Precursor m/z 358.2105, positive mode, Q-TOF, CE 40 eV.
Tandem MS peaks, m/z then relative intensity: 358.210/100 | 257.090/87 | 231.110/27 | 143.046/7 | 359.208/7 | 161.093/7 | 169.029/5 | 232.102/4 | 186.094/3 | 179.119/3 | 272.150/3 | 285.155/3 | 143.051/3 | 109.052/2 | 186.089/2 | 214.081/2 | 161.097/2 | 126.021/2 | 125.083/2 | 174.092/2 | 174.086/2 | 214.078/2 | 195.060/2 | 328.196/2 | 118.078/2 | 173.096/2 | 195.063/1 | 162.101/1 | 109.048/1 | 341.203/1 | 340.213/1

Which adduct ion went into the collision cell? [M+Na]+
Calc. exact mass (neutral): 335.2209
Elemental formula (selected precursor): C18H29N3NaO3+
Key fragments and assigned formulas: 257.090 C12H14N2NaO3+; 231.110 C11H16N2NaO2+; 179.119 C10H15N2O+
Fragment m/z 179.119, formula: C10H15N2O+
Which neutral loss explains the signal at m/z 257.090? C6H15N
Q: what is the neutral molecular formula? C18H29N3O3
Q: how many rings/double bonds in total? 6
What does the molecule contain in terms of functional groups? amide; urea; benzene ring
Compound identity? N,N-dimethyl-2-[3-({[(2-methylpentan-3-yl)carbamoyl]amino}methyl)phenoxy]acetamide
Assigned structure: O(CC(=O)N(C)C)c1cccc(CNC(=O)NC(CC)C(C)C)c1
